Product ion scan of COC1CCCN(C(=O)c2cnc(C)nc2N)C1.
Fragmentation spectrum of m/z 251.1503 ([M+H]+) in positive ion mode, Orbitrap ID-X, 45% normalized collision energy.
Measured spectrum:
(42.0339,3)
(56.0495,4)
(68.0131,19)
(82.0651,10)
(84.0808,87)
(95.0240,89)
(97.0397,21)
(114.0915,7)
(116.1071,22)
(136.0507,74)
(138.0663,100)
(154.0613,6)
(161.0712,6)
(193.0976,3)
(219.1246,2)
(251.1509,20)
